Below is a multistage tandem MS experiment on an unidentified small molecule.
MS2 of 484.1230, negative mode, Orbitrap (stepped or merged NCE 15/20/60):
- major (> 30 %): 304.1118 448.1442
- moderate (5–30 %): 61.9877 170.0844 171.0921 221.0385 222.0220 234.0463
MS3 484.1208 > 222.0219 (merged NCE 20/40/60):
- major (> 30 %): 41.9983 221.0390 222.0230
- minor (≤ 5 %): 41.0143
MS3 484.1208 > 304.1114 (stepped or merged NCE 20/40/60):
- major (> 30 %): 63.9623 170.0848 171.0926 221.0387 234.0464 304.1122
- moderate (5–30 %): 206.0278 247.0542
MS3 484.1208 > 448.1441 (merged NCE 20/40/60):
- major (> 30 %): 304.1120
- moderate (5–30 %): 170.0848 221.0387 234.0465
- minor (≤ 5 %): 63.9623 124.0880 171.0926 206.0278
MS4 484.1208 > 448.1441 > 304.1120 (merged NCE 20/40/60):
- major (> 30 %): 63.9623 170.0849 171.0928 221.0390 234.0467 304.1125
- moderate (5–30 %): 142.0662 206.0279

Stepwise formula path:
C23H23ClN5O3S- -(ClH)-> C23H22N5O3S- -(C8H4N2O)-> C15H18N3O2S-
{"adduct": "[M+Cl]-", "formula": "C23H23N5O3S", "name": "N-(3-CYANOPHENYL)-4-(4-METHYL-1,1-DIOXIDO-5-PHENYL-3-ISOTHIAZOLYL)-1,4-DIAZEPANE-1-CARBOXAMIDE", "smiles": "CC1=C(c2ccccc2)S(=O)(=O)N=C1N1CCCN(C(=O)Nc2cccc(C#N)c2)CC1"}
